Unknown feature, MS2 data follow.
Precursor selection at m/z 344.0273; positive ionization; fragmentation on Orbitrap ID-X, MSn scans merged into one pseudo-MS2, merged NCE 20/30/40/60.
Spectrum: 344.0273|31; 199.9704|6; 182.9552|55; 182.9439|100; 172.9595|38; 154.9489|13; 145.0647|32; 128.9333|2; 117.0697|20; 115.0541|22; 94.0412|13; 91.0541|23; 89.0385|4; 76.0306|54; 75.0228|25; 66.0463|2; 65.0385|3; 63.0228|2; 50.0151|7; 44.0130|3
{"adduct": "[M+H-H2O]+", "neutral_mass": "361.0314", "precursor_ion": "C17H15BrNO2+", "formula": "C17H16BrNO3", "rdbe": "10", "smiles": "O=C(NCC1(O)CCOc2ccccc21)c1cccc(Br)c1"}
